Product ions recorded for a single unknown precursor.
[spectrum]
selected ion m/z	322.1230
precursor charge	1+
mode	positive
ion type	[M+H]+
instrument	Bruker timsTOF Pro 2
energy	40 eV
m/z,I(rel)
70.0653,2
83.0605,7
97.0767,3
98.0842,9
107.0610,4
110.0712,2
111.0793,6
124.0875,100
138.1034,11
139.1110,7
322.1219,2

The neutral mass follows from [M+H]+ as 322.1230 - 1.0073 = 321.1157 Da.
Taking C15H19N3O3S from the 52 candidates at 10 ppm (+3.1 ppm error, RDBE 8).
MS2 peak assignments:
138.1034 C7H12N3+, loss of C8H8O3S
124.0875 C6H10N3+, loss of C9H10O3S
107.0610 C6H7N2+, loss of C9H13NO3S
97.0767 C5H9N2+, loss of C10H11NO3S
Matched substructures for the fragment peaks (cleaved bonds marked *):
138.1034 *Nc1c(C)nn(CC)c1C
97.0767 *c1c(C)nn(*)c1C
Answer: C15H19N3O3S, CCn1nc(C)c(NS(=O)(=O)c2ccc3c(c2)CCO3)c1C
Alternative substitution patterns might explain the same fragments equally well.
